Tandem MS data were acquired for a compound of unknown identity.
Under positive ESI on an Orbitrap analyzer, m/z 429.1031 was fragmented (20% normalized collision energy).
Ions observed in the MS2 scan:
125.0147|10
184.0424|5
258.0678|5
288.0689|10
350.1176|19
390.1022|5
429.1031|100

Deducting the [M+H]+ adduct from the precursor gives 429.1031 - 1.0073 = 428.0958 Da.
With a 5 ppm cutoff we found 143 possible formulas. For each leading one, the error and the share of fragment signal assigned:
C12H19ClF2N8O3S +0.2 ppm, 100%
C22H21ClN2O3S -0.7 ppm, 100%
C14H25ClN4O5S2 +0.8 ppm, 100%
C13H23ClFN6O3PS -1.0 ppm, 100%
Both C22H21ClN2O3S and C14H25ClN4O5S2 annotate the same product ions, yet the formula is C22H21ClN2O3S (-0.7 ppm, RDBE 13).
Interpretation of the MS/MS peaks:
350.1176 C21H19ClN2O+, loss of CH3O2S
288.0689 C15H14NO3S+, loss of C7H8ClN
258.0678 C15H13ClNO+, loss of C7H9NO2S
184.0424 C8H10NO2S+, loss of C14H12ClNO
125.0147 C7H6Cl+, loss of C15H16N2O3S; chlorobenzyl
Pieces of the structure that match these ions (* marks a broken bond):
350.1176 *N(Cc1ccc(C(=O)NCc2ccccc2Cl)cc1)c1ccccc1
288.0689 *C(=O)c1ccc(CN(c2ccccc2)S(C)(=O)=O)cc1
258.0678 *Cc1ccc(C(=O)NCc2ccccc2Cl)cc1
184.0424 *CN(c1ccccc1)S(C)(=O)=O
Candidate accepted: CS(=O)(=O)N(Cc1ccc(C(=O)NCc2ccccc2Cl)cc1)c1ccccc1, C22H21ClN2O3S.
